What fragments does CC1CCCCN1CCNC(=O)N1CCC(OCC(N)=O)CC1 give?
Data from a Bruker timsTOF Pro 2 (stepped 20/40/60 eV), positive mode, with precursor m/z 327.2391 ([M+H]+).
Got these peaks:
W (<5%): 100.1124 [C6H14N+]
M (5-30%): 87.0553 [C3H7N2O+] 88.0393 [C3H6NO2+] 124.0759 [C7H10NO+] 126.1284 [C8H16N+] 155.1547 169.1340 [C9H17N2O+]
S (>30%): 84.0808 [C5H10N+] 96.0811 [C6H10N+] 141.1027 [C7H13N2O+] 187.1445 [C9H19N2O2+] 327.2395 [C16H31N4O3+]
